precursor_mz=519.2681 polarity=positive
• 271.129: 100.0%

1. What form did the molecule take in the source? [2M+Na]+
2. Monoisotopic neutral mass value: 248.1386
3. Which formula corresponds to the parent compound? C11H16N6O
4. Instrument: Bruker timsTOF Pro 2
5. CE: 20/40/60 eV combined
6. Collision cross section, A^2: 235.9
